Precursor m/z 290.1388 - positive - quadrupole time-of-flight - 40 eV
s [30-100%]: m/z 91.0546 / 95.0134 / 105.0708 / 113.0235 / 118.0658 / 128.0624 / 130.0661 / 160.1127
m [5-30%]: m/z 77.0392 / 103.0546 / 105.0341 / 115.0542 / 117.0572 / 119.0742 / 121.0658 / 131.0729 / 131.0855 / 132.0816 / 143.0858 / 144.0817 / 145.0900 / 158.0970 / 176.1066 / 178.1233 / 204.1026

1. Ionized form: [M+H]+
2. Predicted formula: C16H19NO4
3. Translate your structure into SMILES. CC1CN(C(=O)C2(C(=O)O)CC2)CC(c2ccccc2)O1
